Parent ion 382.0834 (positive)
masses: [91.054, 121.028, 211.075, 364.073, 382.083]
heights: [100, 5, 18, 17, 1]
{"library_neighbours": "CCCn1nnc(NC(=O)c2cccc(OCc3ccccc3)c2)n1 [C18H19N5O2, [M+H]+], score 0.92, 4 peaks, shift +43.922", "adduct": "[M+H]+", "candidate_formulas": "C19H12FN3O5 (+0.1 ppm), C12H26ClFNO3PS2 (-0.8 ppm), C25H10F3N (-1.1 ppm), C19H18ClF2NOS (-1.2 ppm), C21H16ClNO4 (-1.7 ppm); 78 CHNOPSFCl formulas within 5 ppm", "formula": "C21H16ClNO4", "fragments": "364.073 C21H15ClNO3+; 211.075 C14H11O2+; 121.028 C7H5O2+; 91.054 C7H7+", "neutral_losses": "H2O (water) to 364.073", "diagnostic_ions": "91.054 = benzyl/tropylium", "smiles": "O=C(Nc1ccc(Cl)c(C(=O)O)c1)c1ccc(OCc2ccccc2)cc1", "instrument": "Orbitrap ID-X", "collision_energy": "NCE 30"}
